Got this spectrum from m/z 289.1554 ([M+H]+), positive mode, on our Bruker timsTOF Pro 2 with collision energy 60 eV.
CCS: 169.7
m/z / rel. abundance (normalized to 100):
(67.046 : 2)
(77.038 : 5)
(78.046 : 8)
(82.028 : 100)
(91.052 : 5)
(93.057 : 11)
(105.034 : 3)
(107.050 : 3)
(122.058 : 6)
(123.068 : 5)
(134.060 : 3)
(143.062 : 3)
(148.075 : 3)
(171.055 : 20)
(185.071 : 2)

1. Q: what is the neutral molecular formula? C16H20N2O3
2. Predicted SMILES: O=C(Nc1cc(C)ccc1OC)c1c(C)noc1C(C)C
